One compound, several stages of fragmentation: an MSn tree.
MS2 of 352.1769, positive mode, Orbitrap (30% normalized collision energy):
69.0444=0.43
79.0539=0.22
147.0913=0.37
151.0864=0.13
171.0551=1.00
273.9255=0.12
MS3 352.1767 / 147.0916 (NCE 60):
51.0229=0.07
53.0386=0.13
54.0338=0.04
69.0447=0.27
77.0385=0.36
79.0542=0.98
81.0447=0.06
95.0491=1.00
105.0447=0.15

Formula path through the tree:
C19H22N5O2+, minus C10H11N3O2 gives C9H11N2+
ADDUCT: [M+H]+
FORMULA: C19H21N5O2
NAME: rac-N-[(1R,2R)-2-hydroxy-4-[(1H-pyrazol-1-yl)methyl]cyclopentyl]-3-(1H-pyrazol-3-yl)benzamide
SMILES: O=C(NC1CC(Cn2cccn2)CC1O)c1cccc(-c2ccn[nH]2)c1
